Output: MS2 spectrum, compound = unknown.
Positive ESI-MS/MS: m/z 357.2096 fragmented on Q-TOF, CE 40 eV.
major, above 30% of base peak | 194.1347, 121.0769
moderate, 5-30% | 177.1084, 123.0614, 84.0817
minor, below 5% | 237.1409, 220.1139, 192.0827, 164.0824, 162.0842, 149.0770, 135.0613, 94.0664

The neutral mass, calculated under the [M+H]+ assumption, is 357.2096 - 1.0073 = 356.2023 Da.
Q: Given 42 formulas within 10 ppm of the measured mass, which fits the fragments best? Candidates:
C17H26F2N4O2 -0.2 ppm, 99%
C20H25FN4O +3.0 ppm, 100%
C17H29FN4OS -6.4 ppm, 99%
C13H22F2N10 +7.4 ppm, 100%
Explained-intensity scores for C20H25FN4O and C13H22F2N10 are indistinguishable; the molecular formula is C20H25FN4O (+3.0 ppm, RDBE 10).
Subformula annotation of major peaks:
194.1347 C12H17FN+, loss of C8H9N3O
177.1084 C12H14F+, loss of C8H12N4O
149.0770 C10H10F+, loss of C10H16N4O
123.0614 C8H8F+, loss of C12H18N4O
84.0817 C5H10N+, loss of C15H16FN3O; tetrahydropyridinium (piperidine type)
Fragment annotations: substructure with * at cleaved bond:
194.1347 *N1CCC(c2ccc(F)cc2C)CC1
177.1084 *CCC(CC*)c1ccc(F)cc1C
123.0614 *C(*)c1ccc(F)cc1C
84.0817 *C1CCN(*)CC1
Annotation: Cc1cc(F)ccc1C1CCN(C(=O)NC2CCc3cn[nH]c3C2)CC1, C20H25FN4O
